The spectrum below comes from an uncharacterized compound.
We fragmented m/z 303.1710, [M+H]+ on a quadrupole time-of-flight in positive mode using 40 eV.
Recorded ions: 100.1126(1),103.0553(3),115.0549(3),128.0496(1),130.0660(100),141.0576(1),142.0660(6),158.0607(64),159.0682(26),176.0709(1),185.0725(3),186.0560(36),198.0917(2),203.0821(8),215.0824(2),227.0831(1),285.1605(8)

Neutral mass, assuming [M+H]+: 303.1710 - 1.0073 = 302.1637 Da.
21 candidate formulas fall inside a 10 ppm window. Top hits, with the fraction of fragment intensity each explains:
C9H24ClFN6O2 +1.3 ppm, 43%
C8H24FN6O3P +1.9 ppm, 84%
C17H22N2O3 +2.3 ppm, 100%
C15H19FN6 -6.0 ppm, 54%
C10H19FN8O2 +7.4 ppm, 34%
Best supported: C17H22N2O3, mass error +2.3 ppm, RDBE 8.
Given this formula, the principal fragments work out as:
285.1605 C17H21N2O2+, loss of water (H2O)
203.0821 C11H11N2O2+, loss of C6H12O
186.0560 C11H8NO2+, loss of C6H15NO
159.0682 C10H9NO+, loss of C7H14NO2
158.0607 C10H8NO+, loss of C7H15NO2
142.0660 C10H8N+, loss of C7H15NO3
130.0660 C9H8N+, loss of C8H15NO3
Here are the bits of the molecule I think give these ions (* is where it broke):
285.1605 *C(C)(CNC(=O)c1c(C)c(=O)[nH]c2ccccc12)C(C)C
203.0821 *NC(=O)c1c(C)c(=O)[nH]c2ccccc12
186.0560 *C(=O)c1c(C)c(=O)[nH]c2ccccc12
159.0682 *c1c(C)c(=O)[nH]c2ccccc12
This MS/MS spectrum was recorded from Cc1c(C(=O)NCC(C)(O)C(C)C)c2ccccc2[nH]c1=O, which has the formula C17H22N2O3.
